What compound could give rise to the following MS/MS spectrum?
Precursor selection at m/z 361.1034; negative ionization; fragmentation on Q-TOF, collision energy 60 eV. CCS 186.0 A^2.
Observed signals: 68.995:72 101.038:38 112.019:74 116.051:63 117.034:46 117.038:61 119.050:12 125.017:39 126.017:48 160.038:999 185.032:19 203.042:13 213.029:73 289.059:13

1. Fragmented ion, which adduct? [M-H]-
2. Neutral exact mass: 362.1103
3. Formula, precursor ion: C16H12F3N6O-
4. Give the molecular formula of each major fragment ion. 213.029 C9H4F3N2O-; 160.038 C7H5F3N-; 116.051 C8H6N-; 112.019 C8H2N-; 68.995 CF3-
5. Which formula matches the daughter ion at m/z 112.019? C8H2N-
6. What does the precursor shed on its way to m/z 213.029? C7H8N4
7. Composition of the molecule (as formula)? C16H13F3N6O
8. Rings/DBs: 12
9. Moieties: amide; benzene ring; pyridine; trifluoromethyl
10. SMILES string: Cc1nc(C(F)(F)F)ccc1C(=O)NC(c1ccccc1)c1nnn[nH]1
